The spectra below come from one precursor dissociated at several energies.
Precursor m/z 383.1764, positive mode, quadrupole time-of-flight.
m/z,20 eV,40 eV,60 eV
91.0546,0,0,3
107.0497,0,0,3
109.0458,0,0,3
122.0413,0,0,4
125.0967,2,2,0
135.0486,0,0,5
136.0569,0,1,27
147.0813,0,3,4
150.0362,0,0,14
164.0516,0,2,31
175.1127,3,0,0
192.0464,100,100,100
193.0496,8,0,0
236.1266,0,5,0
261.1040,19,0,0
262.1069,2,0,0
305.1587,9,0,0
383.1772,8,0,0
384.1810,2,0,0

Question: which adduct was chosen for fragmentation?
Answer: [M+H]+
Question: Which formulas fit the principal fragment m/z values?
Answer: 261.1040 C14H14FN2O2+; 192.0464 C10H7FNO2+; 164.0516 C9H7FNO+; 150.0362 C8H5FNO+; 136.0569 C8H7FN+
Question: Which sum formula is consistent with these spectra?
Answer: C22H23FN2O3
Question: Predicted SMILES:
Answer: CCOc1ccc(C2CCCN2C(=O)c2cc3c(cc2F)NC(=O)CC3)cc1
